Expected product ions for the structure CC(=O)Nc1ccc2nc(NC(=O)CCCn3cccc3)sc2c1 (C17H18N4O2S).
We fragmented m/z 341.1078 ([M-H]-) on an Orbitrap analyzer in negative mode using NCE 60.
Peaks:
mz = [66.034,164.004,179.027,206.038];
y = [320,139,1000,685];
ann = ["C4H4N-","","",""]
